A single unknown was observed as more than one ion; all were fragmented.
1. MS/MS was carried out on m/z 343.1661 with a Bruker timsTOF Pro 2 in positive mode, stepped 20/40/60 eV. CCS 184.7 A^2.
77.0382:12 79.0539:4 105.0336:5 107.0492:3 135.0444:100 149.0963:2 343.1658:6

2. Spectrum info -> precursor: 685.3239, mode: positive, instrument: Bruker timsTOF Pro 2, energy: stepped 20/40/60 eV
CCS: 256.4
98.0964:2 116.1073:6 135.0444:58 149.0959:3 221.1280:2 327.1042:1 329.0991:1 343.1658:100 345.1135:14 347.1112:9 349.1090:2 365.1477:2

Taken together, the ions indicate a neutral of 342.1588 from 343.1661 as [M+H]+, 342.1583 from 685.3239 as [2M+H]+.
Question: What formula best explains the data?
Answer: C19H22N2O4
Question: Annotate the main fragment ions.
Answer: from the [2M+H]+ precursor, 343.1658 C19H23N2O4+; 135.0444 C8H7O2+
Question: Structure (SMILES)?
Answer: CC(C)Oc1cccc(CNC(=O)NCc2ccc3c(c2)OCO3)c1
